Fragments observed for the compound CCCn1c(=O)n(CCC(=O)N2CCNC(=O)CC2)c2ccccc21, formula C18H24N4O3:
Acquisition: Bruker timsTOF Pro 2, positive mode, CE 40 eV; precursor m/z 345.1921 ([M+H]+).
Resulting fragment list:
{119.0613:2; 147.0563:8; 169.0976:5; 177.1028:6; 189.1031:100; 231.1128:5}
CCS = 175.4
